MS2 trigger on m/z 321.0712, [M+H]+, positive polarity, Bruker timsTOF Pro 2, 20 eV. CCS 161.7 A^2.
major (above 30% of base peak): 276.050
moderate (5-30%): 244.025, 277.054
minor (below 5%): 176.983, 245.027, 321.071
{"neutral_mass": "320.0642", "formula": "C12H14F2N2O4S", "neutral_losses": "CH3NO (formamide (or NH3 + CO)) to 276.050", "smiles": "N1(S(=O)(=O)c2cccc(F)c2F)CC(OC)CC1C(N)=O"}
